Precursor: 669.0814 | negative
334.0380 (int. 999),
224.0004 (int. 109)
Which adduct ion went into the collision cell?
[2M-H]-
Suggest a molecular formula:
C13H12F3NO4S
Instrument:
Bruker timsTOF Pro 2
Collision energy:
20 eV
CCS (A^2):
233.7
